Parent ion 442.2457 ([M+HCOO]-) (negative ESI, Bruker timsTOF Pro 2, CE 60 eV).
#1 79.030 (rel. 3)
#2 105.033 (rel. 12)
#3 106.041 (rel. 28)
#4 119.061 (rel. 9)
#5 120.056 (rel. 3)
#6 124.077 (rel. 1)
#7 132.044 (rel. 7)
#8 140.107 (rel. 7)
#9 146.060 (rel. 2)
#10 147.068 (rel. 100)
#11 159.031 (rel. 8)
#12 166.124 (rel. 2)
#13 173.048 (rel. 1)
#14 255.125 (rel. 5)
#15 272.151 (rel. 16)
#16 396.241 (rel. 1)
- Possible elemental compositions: C22H31N5O2 (-0.7 ppm), C17H34F3N5S (-3.0 ppm), C19H34F3NO4 (+8.8 ppm); 37 CHNOPSFCl formulas within 10 ppm
- Which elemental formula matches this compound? C22H31N5O2
- Which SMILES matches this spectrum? Cc1n[nH]c2ncc(NC(=O)C3CCC(NC(=O)CC4CCCCC4)CC3)cc12
